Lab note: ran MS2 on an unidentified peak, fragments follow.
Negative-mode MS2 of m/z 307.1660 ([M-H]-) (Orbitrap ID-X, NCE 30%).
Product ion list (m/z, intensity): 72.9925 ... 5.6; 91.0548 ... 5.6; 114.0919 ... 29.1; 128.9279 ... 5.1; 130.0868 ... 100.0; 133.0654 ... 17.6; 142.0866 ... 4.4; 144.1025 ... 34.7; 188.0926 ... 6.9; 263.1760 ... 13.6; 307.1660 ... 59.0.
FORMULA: C16H24N2O4
SMILES: CC(C)CC(NC(=O)C(O)C(N)Cc1ccccc1)C(=O)O
NAME: Bestatin
MAIN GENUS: Streptomyces
